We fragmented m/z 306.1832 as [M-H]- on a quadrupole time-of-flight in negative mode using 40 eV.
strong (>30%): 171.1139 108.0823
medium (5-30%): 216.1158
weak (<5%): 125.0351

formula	C16H25N3O3
name	2-(methoxymethyl)-N-methyl-1-(2-propyl-1H-pyrrole-3-carbonyl)pyrrolidine-2-carboxamide
smiles	CCCc1[nH]ccc1C(=O)N1CCCC1(COC)C(=O)NC
